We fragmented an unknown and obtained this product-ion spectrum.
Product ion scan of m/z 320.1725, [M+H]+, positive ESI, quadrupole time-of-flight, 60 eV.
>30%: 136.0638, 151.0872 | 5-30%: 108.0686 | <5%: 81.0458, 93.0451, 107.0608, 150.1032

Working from [M+H]+: M = 320.1725 - 1.0073 = 319.1652 Da.
20 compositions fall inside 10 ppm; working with C15H21N5O3 (+2.5 ppm; RDBE 8).
Annotated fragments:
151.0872 C8H11N2O+, loss of C7H11N3O2
150.1032 C8H12N3+, loss of C7H10N2O3
108.0686 C6H8N2+, loss of C9H14N3O3
107.0608 C6H7N2+, loss of C9H15N3O3
81.0458 C4H5N2+, loss of C11H17N3O3
Substructure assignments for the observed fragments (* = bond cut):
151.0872 *C(=O)c1cc(C(C)C)n(C)n1
81.0458 *c1cc(*)n(C)n1
Compound: CC(C)c1cc(C(=O)NC2COCC2Oc2cn[nH]c2)nn1C; Formula: C15H21N5O3
